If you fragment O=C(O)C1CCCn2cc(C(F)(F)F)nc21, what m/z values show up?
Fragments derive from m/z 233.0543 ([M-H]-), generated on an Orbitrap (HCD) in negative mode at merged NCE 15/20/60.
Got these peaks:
88.0001:64 91.0298:44[C5H3N2-] 141.0268:122[C6H3F2N2-] 161.0328:799[C6H4F3N2-] 187.0483:999[C8H6F3N2-] 189.0640:132[C8H8F3N2-] 233.0534:25[C9H8F3N2O2-]
